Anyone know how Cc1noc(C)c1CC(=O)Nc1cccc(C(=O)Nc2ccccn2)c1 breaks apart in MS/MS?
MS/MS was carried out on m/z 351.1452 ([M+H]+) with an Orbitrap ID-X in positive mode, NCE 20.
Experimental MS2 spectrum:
strong (>30%): 257.092 [C14H13N2O3+] 351.144 [C19H19N4O3+]
medium (5-30%): 275.103 333.134 [C19H17N4O2+]
weak (<5%): 96.044 [C5H6NO+]
